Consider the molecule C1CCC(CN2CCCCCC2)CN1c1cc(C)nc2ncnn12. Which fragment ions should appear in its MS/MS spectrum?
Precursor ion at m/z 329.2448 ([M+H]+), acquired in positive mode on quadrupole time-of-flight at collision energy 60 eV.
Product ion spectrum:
79.054 68 C6H7+
81.045 54
105.045 65
108.056 176
109.051 483
112.112 999 C7H14N+
122.072 754
133.051 139 C6H5N4+
135.067 63 C6H7N4+
149.082 71
150.078 112 C6H8N5+
162.078 765 C7H8N5+
176.094 431 C8H10N5+
188.093 61 C9H10N5+
202.108 102 C10H12N5+
230.141 65 C12H16N5+
CCS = 179.5
